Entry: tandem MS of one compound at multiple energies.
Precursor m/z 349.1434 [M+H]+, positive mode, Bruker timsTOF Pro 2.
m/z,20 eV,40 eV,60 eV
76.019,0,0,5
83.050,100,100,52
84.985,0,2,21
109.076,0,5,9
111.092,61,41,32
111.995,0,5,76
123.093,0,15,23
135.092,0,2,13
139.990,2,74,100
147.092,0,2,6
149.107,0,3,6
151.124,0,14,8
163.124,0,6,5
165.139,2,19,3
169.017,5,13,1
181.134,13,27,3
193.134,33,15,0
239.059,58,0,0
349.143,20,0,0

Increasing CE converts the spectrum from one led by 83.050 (C5H7O+) to one led by 139.990 (C6H3ClNO+).
FRAGMENTS: 239.059 C11H12ClN2O2+; 193.134 C11H17N2O+; 181.134 C10H17N2O+; 169.017 C7H6ClN2O+; 165.139 C10H17N2+; 151.124 C9H15N2+; 139.990 C6H3ClNO+; 135.092 C8H11N2+
FORMULA: C17H21ClN4O2
SMILES: Cc1nn(C)c(C)c1C1OCCC1CNC(=O)c1ccncc1Cl
